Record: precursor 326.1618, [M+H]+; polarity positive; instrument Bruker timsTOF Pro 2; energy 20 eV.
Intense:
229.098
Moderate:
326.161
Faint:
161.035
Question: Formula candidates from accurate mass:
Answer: C17H19N5O2 (+2.0 ppm), C16H23NO6 (+6.1 ppm), C10H24FN7S2 (+8.2 ppm); 31 CHNOPSFCl formulas within 10 ppm
Question: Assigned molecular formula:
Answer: C17H19N5O2
Question: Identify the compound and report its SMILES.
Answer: O=C(NCc1cc[nH]n1)c1ccc2c(c1)[nH]c(=O)n2C1CCCC1
